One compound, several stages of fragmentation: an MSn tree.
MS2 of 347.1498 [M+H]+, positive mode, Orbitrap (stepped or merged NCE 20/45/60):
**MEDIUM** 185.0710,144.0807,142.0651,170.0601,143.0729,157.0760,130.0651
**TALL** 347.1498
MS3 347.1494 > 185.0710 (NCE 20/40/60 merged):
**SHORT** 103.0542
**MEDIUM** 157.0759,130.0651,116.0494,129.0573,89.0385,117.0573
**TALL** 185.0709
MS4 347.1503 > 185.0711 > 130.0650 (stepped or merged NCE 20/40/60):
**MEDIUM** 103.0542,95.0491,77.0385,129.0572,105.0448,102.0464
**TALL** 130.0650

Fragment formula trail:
C20H19N4O2+ -(C9H10N2O)-> C11H9N2O+ -(C2HNO)-> C9H8N+
{"formula": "C20H18N4O2", "smiles": "CC(=O)Nc1ccc(C=NNC(=O)c2cc3ccccc3nc2C)cc1"}
